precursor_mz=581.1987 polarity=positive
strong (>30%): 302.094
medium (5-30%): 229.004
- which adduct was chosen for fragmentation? [2M+Na]+
- Deduce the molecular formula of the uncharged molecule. C13H17N3O2S
- Can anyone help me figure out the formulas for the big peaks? 229.004 C9H6N2NaO2S+
- Compound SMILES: CCN(CC)S(=O)(=O)Nc1cccc2cccnc12
- Instrument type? Bruker timsTOF Pro 2
- Energy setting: 20 eV
- Collision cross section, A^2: 285.3
